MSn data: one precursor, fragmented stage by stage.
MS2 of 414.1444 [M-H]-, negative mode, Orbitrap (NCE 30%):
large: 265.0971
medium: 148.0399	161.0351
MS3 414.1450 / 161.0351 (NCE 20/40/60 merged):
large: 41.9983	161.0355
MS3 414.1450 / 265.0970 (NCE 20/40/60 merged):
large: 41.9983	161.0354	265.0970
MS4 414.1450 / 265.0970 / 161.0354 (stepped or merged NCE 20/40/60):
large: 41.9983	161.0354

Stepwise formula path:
C24H20N3O4-, minus C16H15NO2 gives C8H5N2O2-
C24H20N3O4-, minus C8H7NO2 gives C16H13N2O2-, minus C8H8 gives C8H5N2O2-
Formula	C24H21N3O4
Smiles	n1(CCc2ccccc2)c(=O)c2ccccc2n(Cc2ccc(C(=O)NO)cc2)c1=O
